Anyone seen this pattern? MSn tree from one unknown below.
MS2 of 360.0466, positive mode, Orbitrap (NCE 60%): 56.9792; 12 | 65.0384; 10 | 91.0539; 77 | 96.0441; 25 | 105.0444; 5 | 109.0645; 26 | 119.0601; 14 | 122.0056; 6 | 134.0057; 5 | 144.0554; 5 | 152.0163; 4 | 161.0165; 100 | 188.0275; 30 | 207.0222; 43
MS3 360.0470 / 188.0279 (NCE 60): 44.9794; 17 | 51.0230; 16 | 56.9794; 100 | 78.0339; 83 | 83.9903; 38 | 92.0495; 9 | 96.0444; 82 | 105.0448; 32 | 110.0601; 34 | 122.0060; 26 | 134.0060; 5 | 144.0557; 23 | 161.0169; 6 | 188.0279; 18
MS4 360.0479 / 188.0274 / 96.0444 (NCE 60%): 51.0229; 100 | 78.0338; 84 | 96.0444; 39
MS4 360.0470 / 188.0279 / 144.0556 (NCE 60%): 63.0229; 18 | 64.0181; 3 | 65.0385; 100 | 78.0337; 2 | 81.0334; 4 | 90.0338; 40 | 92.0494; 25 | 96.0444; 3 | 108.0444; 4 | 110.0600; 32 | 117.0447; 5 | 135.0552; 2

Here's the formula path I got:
C16H14N3O3S2+, minus C7H8O3S gives C9H6N3S+, minus CS gives C8H6N3+
adduct: [M+H]+
formula: C16H13N3O3S2
smiles: Cc1ccc(S(=O)(=O)NC(=O)c2csc(-c3ccccn3)n2)cc1
